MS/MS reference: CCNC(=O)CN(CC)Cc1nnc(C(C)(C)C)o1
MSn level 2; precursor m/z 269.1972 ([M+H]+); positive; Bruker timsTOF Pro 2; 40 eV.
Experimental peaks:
mz,intensity
70.0653,6
72.0810,11
86.0601,15
115.0876,3
143.1184,100
196.1453,6
Collision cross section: 168.9
